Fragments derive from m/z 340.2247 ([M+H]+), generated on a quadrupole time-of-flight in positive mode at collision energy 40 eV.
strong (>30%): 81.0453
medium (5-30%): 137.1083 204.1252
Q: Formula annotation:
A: C18H25N7
Q: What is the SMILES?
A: n1(C(C)(C)C)cc(CN2CCC(Nc3ccc4nccn4n3)C2)cn1
